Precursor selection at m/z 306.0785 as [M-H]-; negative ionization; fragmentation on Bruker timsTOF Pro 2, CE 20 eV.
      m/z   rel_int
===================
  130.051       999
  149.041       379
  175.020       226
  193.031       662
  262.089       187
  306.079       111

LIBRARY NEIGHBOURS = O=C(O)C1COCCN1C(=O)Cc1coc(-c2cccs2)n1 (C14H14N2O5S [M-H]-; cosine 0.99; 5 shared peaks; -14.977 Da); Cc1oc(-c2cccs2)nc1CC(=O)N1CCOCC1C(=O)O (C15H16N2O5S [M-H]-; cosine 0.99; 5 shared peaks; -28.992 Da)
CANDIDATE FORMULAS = C15H14FNO5 (+0.6 ppm), C10H17F4NO3S (-2.4 ppm), C13H11F2N5O2 (-7.5 ppm), C19H14FNS (+8.7 ppm), C10H18Cl2F3N3 (+9.1 ppm); 52 CHNOPSFCl formulas within 10 ppm
FORMULA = C15H14FNO5
SMILES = O=C(O)C1COCCN1C(=O)Cc1coc2cc(F)ccc12
